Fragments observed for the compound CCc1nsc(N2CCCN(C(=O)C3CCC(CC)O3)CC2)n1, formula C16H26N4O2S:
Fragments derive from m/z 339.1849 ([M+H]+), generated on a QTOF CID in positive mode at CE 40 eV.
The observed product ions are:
+++ (over 30%): m/z 81.0699 [C6H9+]	213.1174 [C9H17N4S+]
++ (5 to 30%): m/z 79.0544 [C6H7+]	99.0807 [C6H11O+]	141.0489 [C6H9N2S+]	156.0597 [C6H10N3S+]	170.0751 [C7H12N3S+]	339.1860 [C16H27N4O2S+]
